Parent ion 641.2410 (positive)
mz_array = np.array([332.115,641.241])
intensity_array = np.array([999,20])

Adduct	[2M+Na]+
Formula	C13H19N5O2S
Precursor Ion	C26H38N10NaO4S2+
Fragments	332.115 C13H19N5NaO2S+
Instrument	Bruker timsTOF Pro 2
Collision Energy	20 eV
Ccs	237.6
